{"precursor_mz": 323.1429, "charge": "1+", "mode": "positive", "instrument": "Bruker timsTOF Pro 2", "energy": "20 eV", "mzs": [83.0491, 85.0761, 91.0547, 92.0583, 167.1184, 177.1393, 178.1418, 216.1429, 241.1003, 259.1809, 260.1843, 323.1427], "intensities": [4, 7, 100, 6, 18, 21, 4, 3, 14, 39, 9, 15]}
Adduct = [M+H]+
Formula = C16H22N2O3S
Smiles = O=C(C1CCC1)N1CCN(S(=O)(=O)Cc2ccccc2)CC1
